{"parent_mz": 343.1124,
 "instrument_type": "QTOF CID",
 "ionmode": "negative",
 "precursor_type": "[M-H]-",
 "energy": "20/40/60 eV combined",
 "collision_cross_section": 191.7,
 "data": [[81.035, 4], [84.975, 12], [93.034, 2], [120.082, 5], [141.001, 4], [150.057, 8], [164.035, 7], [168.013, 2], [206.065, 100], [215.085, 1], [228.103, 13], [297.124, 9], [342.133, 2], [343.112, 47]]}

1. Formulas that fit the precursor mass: C18H20N2O3S (+0.6 ppm), C11H26ClN4O2PS (-1.7 ppm), C13H21ClN6OS (+3.1 ppm), C10H18F6N2O4 (+7.6 ppm); 79 CHNOPSFCl formulas within 10 ppm
2. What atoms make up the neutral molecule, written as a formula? C18H20N2O3S
3. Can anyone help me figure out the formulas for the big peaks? 297.124 C17H17N2O3-; 206.065 C11H12NOS-; 84.975 C3HOS-
4. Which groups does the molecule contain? amide, thioether, benzene ring, furan
5. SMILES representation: Cc1ccc(NC(=O)C2CSCN2C(=O)c2occc2C)c(C)c1
